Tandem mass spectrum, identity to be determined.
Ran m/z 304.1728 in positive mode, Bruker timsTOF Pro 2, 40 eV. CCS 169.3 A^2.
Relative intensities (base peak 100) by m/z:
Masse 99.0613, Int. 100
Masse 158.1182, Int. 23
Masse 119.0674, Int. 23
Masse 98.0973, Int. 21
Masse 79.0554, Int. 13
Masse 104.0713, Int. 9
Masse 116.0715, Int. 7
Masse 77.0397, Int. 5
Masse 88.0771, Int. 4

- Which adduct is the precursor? [M+H]+
- What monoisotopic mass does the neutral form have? 303.1646
- To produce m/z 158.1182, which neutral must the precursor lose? C7H8F2O
- From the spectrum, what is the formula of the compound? C15H23F2NO3
- SMILES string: C1(F)(F)CCC(C(=O)N(C2CCC2)C(C)C(=O)OC)CC1
